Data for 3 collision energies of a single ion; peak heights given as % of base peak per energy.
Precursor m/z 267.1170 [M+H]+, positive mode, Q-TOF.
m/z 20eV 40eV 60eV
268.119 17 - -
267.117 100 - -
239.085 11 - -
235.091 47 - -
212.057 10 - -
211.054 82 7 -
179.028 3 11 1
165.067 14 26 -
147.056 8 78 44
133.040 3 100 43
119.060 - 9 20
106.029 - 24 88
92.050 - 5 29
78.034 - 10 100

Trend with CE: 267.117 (C13H19N2O2S+) dominant early, 78.034 (C5H4N+) dominant late.
1. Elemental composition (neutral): C13H18N2O2S
2. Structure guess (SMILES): COC(=O)c1cccnc1N1CCSC(CC)C1
